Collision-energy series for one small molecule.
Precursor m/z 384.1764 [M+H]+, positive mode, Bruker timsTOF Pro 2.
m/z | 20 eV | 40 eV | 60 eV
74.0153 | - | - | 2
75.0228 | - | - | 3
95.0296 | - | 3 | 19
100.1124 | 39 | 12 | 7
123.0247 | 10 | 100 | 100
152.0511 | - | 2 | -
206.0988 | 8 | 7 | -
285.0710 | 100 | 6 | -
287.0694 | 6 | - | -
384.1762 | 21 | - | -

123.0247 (C7H4FO+) becomes the base peak at high energy, while 285.0710 (C12H14FN2O3S+) holds that role at low energy.
Question: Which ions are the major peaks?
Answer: 285.0710 C12H14FN2O3S+, 123.0247 C7H4FO+, 100.1124 C6H14N+, 95.0296 C6H4F+
Question: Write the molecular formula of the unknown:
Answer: C18H26FN3O3S
Question: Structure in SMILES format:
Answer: O=C(c1ccccc1F)N1CCC(NS(=O)(=O)N2CCCCCC2)CC1
